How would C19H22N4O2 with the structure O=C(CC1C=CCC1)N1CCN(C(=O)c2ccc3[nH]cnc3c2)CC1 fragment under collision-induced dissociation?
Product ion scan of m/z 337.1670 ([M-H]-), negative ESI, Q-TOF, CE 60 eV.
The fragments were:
- >30%: 116.0383 [C7H4N2-]; 172.0519 [C9H6N3O-]; 227.0940 [C12H11N4O-]
- 5-30%: 117.0457 [C7H5N2-]; 185.0585; 186.0660 [C10H8N3O-]; 229.1095 [C12H13N4O-]; 269.1065
